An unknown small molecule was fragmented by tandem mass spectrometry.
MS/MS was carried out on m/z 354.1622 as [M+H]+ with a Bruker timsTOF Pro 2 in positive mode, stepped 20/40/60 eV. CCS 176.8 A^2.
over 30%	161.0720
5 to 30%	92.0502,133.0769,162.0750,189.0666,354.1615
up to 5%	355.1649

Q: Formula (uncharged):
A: C20H20FN3O2
Q: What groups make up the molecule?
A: amide, benzene ring, pyrrolidine, imidazole, aryl fluoride
Q: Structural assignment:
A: Cn1c(=O)n(CC(=O)N2CCCC2c2cccc(F)c2)c2ccccc21
